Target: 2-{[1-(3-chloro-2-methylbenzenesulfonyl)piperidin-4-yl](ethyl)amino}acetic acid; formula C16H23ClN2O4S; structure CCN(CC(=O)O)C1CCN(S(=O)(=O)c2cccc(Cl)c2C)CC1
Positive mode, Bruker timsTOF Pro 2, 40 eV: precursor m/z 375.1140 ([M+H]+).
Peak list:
above 30% of base peak: [125.016 [C7H6Cl+]	188.978 [C7H6ClO2S+]]
5-30%: [218.004 [C8H9ClNO2S+]	272.051 [C12H15ClNO2S+]	153.022]
below 5%: [139.031]
Collision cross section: 184.2
